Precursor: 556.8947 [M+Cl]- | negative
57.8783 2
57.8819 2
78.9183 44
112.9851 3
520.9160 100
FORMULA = C20H16Br2N2O3S
RDBE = 13
NAME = RS-1
SMILES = c1c(C(=O)Nc2ccc(Br)cc2)ccc(Br)c1S(=O)(=O)NCc1ccccc1
INSTRUMENT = Orbitrap ID-X
COLLISION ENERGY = NCE 20%
